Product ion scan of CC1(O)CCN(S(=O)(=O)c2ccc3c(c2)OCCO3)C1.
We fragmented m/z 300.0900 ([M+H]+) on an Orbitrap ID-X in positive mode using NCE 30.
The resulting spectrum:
s [> 30 %] at m/z 199.006 [C8H7O4S+] 153.055.
m [5–30 %] at m/z 282.080 [C13H16NO4S+] 151.039 82.065 [C5H8N+] 62.018.
w [≤ 5 %] at m/z 217.053 178.098 135.044 [C8H7O2+] 84.081 [C5H10N+] 83.073 [C5H9N+].
